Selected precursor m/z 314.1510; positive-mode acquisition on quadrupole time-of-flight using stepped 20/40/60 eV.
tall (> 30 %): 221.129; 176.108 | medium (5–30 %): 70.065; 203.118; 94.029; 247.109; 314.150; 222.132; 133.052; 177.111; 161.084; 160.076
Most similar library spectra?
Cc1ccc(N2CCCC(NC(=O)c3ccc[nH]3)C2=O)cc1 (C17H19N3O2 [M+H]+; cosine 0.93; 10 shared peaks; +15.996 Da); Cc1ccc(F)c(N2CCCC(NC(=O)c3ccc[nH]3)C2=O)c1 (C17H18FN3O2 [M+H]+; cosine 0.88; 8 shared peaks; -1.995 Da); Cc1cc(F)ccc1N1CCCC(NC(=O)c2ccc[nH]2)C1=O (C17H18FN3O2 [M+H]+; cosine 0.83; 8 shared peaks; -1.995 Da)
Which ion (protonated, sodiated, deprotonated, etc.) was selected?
[M+H]+
Candidate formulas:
C16H24ClNO3 (-2.4 ppm), C9H21ClFN7O2 (+2.5 ppm), C17H19N3O3 (+3.5 ppm); 34 CHNOPSFCl formulas within 10 ppm
Which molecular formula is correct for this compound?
C17H19N3O3
Key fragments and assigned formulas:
247.109 C13H15N2O3+, 221.129 C12H17N2O2+, 203.118 C12H15N2O+, 176.108 C11H14NO+, 161.084 C10H11NO+, 133.052 C8H7NO+, 94.029 C5H4NO+, 70.065 C4H8N+
If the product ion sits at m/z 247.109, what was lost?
C4H5N
What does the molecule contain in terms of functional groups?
amide, lactam, methoxy, benzene ring
Translate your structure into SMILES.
COc1ccccc1N1CCCC(NC(=O)c2ccc[nH]2)C1=O
